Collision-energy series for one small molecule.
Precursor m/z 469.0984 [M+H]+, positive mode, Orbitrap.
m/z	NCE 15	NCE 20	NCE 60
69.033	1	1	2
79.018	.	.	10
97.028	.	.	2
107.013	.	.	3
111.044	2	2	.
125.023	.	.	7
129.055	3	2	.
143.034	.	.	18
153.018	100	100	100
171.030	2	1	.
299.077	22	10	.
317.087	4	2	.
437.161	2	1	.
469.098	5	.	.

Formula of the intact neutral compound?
C20H20O13
Chemical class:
Benzene and substituted derivatives / Benzoic acids and derivatives
Metabolite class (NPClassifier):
Shikimates and Phenylpropanoids; Phenolic acids (C6-C1); Gallotannins
Write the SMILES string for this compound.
O=C(OCC1OCC(OC(=O)c2cc(O)c(O)c(O)c2)C(O)C1O)c1cc(O)c(O)c(O)c1
Name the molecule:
Ginnalin a
